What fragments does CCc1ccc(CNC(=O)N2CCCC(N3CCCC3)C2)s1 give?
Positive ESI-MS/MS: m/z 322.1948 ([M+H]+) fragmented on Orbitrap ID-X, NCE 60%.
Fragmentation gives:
strong (>30%): 84.0805 [C5H10N+] 125.0416 [C7H9S+]
medium (5-30%): 56.0493 [C3H6N+] 91.0539 [C7H7+] 97.0103 [C5H5S+] 112.0754 [C6H10NO+]
weak (<5%): 55.0540 [C4H7+] 58.9948 79.0539 [C6H7+] 81.0696 [C6H9+] 92.0618 [C7H8+] 110.0182 [C6H6S+] 127.0862 [C6H11N2O+] 153.1383 [C9H17N2+] 181.1333 [C10H17N2O+]
